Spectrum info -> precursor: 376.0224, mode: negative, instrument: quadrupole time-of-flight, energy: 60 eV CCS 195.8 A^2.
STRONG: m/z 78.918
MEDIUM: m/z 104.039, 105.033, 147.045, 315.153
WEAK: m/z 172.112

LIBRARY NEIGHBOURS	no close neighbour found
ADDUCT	[M-H]-
NEUTRAL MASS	377.0288
FORMULA	C15H13BrFN5O
DIAGNOSTIC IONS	78.918 = bromide
SMILES	FCCn1cc(Nc2cc(Oc3ccccc3Br)ncn2)cn1
